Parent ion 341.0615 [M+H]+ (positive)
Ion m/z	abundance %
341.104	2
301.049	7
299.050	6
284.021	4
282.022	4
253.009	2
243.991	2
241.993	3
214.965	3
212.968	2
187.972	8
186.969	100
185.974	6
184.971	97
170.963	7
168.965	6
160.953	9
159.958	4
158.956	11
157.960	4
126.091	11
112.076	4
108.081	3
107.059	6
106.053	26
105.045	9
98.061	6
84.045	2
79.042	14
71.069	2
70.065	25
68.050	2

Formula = C13H17BrN4O2
Fragments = 184.971 C6H6BrN2+; 158.956 C4H4BrN2+; 126.091 C7H12NO+; 106.053 C6H6N2+; 105.045 C6H5N2+; 98.061 C5H8NO+; 79.042 C5H5N+; 70.065 C4H8N+
Diagnostic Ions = 70.065 = pyrrolinium (proline/pyrrolidine immonium)
Smiles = N1(C(=O)C2(n3cc(Br)cn3)CC2)CCC(NC(C)=O)C1
Name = N-{1-[1-(4-bromo-1H-pyrazol-1-yl)cyclopropanecarbonyl]pyrrolidin-3-yl}acetamide
Instrument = Bruker timsTOF Pro 2
Collision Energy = 40 eV
Ccs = 165.5
